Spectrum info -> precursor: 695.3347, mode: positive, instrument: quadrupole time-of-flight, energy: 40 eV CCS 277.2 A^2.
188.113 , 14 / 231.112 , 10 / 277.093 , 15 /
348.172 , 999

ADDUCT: [2M+H]+
FORMULA: C21H21N3O2
FRAGMENTS: 348.172 C21H22N3O2+
SMILES: O=C(NCc1ccc(C(=O)N2CCCC2)cc1)c1c[nH]c2ccccc12
NAME: N-{[4-(pyrrolidine-1-carbonyl)phenyl]methyl}-1H-indole-3-carboxamide
